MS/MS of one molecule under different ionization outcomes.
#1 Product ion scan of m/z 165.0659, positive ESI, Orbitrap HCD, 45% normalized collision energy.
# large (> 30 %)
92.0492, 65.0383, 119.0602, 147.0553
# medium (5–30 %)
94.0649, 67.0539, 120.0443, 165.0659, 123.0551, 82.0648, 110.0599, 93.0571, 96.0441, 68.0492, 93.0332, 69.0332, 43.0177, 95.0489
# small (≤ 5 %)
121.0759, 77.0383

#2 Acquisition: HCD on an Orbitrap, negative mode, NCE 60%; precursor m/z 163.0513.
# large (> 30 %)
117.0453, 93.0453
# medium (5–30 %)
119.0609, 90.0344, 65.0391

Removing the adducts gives 164.0586 from 165.0659 as [M+H]+; 164.0586 from 163.0513 as [M-H]-.
FORMULA: C8H8N2O2
FRAGMENTS: from the [M+H]+ precursor, 147.0553 C8H7N2O+, 123.0551 C6H7N2O+, 121.0759 C7H9N2+, 119.0602 C7H7N2+
SMILES: C1CC1c1ncncc1C(=O)O
